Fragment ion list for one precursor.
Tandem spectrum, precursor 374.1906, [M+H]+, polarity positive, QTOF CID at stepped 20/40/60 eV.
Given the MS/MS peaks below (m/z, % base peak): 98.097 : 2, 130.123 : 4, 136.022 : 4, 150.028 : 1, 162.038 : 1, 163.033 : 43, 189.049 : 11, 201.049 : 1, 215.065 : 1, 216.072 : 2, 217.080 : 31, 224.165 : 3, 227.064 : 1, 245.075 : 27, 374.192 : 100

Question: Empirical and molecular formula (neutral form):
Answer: C20H27N3O2S
Question: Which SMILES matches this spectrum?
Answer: COCC1CCCN(C(=O)C2CCN(c3nc4ccccc4s3)CC2)C1
